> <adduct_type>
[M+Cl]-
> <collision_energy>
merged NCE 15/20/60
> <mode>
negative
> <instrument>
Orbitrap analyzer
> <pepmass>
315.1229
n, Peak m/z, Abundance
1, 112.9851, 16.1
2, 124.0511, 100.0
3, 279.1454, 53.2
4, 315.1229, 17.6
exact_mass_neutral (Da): 280.1535
Suggest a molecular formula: C13H20N4O3
Annotate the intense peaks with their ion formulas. 279.1454 C13H19N4O3-, 124.0511 C5H6N3O-
SMILES: COc1nccc(NC(=O)NC2CCOC(C)(C)C2)n1
